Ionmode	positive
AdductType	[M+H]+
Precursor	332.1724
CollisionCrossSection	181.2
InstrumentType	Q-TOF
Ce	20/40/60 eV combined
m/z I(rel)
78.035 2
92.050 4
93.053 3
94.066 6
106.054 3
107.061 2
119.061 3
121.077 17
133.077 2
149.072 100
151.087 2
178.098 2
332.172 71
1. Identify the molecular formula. C16H21N5O3
2. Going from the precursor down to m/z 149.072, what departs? C8H13N3O2
3. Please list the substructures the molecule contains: amide; pyridine; morpholine
4. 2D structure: Cc1noc(C2CN(C(=O)c3cnccc3N(C)C)CC(C)O2)n1
